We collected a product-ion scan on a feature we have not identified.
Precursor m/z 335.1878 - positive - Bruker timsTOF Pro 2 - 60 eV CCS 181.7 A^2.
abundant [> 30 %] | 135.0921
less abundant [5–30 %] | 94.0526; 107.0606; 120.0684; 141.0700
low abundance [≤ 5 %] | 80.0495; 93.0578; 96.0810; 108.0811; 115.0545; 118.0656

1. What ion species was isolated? [M+H]+
2. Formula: C20H22N4O
3. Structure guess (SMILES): O=C(NCc1ccc2ccccc2c1)NCc1cn2c(n1)CCCC2
